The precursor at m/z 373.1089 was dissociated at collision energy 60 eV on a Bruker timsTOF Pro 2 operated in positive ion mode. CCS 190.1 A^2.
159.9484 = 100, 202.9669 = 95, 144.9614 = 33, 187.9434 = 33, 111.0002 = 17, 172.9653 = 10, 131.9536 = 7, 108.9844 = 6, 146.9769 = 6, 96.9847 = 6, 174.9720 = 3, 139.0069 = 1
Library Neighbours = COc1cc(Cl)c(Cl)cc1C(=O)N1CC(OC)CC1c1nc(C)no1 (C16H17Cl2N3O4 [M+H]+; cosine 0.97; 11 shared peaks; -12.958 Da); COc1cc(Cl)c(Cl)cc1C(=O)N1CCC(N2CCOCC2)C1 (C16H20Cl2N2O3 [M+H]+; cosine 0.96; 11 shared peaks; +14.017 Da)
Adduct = [M+H]+
Formula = C17H22Cl2N2O3
Fragments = 202.9669 C8H5Cl2O2+, 159.9484 C6H2Cl2O+, 144.9614 C6H3Cl2+
Name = 1-(4,5-dichloro-2-methoxybenzoyl)-4-(oxan-4-yl)piperazine
Smiles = N1(C2CCOCC2)CCN(C(=O)c2cc(Cl)c(Cl)cc2OC)CC1
